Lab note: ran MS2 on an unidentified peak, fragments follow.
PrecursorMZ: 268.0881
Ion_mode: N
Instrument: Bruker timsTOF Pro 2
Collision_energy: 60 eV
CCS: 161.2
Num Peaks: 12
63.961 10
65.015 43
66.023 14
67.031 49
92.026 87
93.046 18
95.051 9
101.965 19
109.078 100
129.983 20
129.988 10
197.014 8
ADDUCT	[M-H]-
NEUTRAL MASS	269.0946
PRECURSOR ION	C10H14N5O2S-
FRAGMENTS	109.078 C6H9N2-; 93.046 C5H5N2-; 67.031 C3H3N2-; 66.023 C3H2N2-; 65.015 C3HN2-
FORMULA	C10H15N5O2S
RDBE	6
GROUPS	aniline nitrogen; sulfonamide; pyrazole
SMILES	CC(C)n1cc(S(=O)(=O)Nc2ccnn2C)cn1
